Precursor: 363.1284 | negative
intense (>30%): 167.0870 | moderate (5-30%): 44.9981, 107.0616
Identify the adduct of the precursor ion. [M+Cl]-. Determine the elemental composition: C19H21FN2O2. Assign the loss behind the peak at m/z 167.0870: C6H10ClFN2O2. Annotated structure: CC(NC(=O)C(c1ccccc1)c1ccccc1)C(=O)NCCF. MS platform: Orbitrap ID-X. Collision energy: NCE 60.
